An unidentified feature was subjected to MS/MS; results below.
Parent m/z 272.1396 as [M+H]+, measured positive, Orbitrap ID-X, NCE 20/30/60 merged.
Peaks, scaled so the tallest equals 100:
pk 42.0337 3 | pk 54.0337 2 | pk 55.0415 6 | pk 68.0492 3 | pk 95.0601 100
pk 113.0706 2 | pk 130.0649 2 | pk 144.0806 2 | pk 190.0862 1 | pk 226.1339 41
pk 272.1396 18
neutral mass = 271.1321
precursor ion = C15H18N3O2+
fragments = 226.1339 C14H16N3+, 95.0601 C5H7N2+, 68.0492 C4H6N+, 55.0415 C3H5N+, 42.0337 C2H4N+
neutral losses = CH2O2 (formic acid (or H2O + CO)) to 226.1339
formula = C15H17N3O2
rdbe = 9
groups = carboxylic acid, aniline nitrogen, benzene ring, pyrazole
smiles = Cn1ccc(CN2CCC(C(=O)O)c3ccccc32)n1
